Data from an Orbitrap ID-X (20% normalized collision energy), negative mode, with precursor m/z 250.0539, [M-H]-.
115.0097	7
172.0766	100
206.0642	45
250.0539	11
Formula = C12H13NO3S
Smiles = O=C(O)C1CSC(Cc2ccccc2)C(=O)N1
